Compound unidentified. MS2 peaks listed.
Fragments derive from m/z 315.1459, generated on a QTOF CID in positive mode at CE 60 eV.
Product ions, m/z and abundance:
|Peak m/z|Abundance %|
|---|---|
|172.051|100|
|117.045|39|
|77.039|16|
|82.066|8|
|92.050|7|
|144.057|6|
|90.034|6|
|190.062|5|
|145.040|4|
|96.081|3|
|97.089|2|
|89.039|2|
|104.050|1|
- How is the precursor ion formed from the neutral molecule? [M+H]+
- m/z 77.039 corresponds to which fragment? C6H5+
- Proposed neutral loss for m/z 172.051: C7H13NO2
- Anyone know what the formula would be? C16H18N4O3
- Determine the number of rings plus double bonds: 10
- Please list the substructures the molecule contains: carboxylic acid, amide, benzene ring, piperidine
- Compound: 3-methyl-1-(1-phenyl-1H-1,2,4-triazole-3-carbonyl)piperidine-3-carboxylic acid
- Can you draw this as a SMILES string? CC1(C(=O)O)CCCN(C(=O)c2ncn(-c3ccccc3)n2)C1
